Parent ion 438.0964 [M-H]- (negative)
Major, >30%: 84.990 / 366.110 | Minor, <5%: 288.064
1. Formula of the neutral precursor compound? C24H16F3NO4
2. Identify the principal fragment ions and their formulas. 366.110 C22H15F3NO-; 84.990 CF3O-
3. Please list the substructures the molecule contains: carboxylic acid; ketone; benzene ring; indole; trifluoromethyl
4. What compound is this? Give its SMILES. O=C(O)C(=O)c1cn(Cc2ccccc2)c2ccc(-c3ccc(OC(F)(F)F)cc3)cc12
5. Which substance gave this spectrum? Tiplaxtinin
6. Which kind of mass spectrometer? Orbitrap ID-X
7. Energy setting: NCE 30%
